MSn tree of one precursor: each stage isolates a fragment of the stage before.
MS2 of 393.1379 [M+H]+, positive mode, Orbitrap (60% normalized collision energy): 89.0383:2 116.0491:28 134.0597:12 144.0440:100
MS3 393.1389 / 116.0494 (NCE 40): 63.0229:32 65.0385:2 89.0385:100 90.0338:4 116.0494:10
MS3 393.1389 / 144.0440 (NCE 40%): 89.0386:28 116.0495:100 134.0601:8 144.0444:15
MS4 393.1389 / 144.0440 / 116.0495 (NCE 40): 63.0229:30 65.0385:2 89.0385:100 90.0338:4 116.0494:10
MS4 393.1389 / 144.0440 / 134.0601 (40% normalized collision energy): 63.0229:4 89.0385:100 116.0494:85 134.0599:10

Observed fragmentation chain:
C21H21N4O2S+, minus C13H15N3O2S gives C8H6N+
C21H21N4O2S+, minus C12H15N3OS gives C9H6NO+, minus CO gives C8H6N+
1. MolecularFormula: C21H20N4O2S
2. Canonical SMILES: c1(C(=O)N2CCCC(Cc3nc(-c4ccsc4)no3)C2)cc2ccccn2c1
